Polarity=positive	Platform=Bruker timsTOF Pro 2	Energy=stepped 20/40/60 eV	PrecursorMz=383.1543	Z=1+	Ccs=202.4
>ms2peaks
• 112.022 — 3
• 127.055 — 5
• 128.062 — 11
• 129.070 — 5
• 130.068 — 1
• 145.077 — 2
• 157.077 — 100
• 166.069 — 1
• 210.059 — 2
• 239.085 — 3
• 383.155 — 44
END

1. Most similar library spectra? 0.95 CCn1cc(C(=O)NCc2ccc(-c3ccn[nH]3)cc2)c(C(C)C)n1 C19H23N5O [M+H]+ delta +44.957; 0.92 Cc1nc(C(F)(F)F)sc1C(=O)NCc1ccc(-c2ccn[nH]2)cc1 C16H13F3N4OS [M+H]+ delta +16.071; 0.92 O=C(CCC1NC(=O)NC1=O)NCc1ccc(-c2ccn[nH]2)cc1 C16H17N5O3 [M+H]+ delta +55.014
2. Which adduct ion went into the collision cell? [M+H]+
3. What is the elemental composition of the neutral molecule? C20H22N4O2S
4. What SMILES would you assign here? Cc1nc(C2CCCOC2)sc1C(=O)NCc1ccc(-c2ccn[nH]2)cc1
